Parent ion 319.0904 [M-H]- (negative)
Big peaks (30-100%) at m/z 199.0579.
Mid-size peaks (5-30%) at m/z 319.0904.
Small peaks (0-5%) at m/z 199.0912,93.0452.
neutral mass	320.0983
formula	C19H16N2OS
groups	amide, thioether, benzene ring, pyridine
smiles	C(=O)(Nc1ccncc1)C(Sc1ccccc1)c1ccccc1
instrument	Orbitrap ID-X
collision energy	NCE 15
